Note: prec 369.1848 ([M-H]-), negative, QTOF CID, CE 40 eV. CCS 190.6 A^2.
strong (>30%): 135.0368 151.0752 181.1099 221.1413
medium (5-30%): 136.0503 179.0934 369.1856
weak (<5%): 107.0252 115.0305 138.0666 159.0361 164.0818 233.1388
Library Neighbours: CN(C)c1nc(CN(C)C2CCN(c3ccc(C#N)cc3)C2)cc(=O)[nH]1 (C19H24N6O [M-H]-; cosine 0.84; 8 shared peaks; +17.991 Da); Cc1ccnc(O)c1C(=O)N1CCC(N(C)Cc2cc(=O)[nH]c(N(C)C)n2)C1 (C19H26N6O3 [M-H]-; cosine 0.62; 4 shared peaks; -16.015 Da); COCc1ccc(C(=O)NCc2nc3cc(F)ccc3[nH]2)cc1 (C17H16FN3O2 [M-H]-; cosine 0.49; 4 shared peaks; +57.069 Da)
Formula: C19H23FN6O
Fragments: 221.1413 C11H17N4O-; 181.1099 C8H13N4O-; 179.0934 C8H11N4O-; 136.0503 C6H6N3O-; 135.0368 C7H4FN2-
Smiles: CN(C)c1nc(CN(C)C2CCN(c3cccc(F)c3C#N)C2)cc(=O)[nH]1
